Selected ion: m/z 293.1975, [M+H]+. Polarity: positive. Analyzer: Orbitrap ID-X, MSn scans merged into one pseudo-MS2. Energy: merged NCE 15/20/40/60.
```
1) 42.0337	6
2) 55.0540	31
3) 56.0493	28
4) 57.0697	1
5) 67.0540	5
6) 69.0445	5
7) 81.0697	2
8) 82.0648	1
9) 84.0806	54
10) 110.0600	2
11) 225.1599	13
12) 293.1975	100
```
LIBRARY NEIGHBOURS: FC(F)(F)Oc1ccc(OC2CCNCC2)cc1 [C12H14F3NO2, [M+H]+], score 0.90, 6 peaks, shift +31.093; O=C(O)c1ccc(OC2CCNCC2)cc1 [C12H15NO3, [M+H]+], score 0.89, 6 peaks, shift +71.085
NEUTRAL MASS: 292.1899
FORMULA: C15H24N4O2
GROUPS: alcohol, urea, piperidine, imidazole
SMILES: O=C(NC1CCC(O)CC1)N1CCC(n2ccnc2)CC1
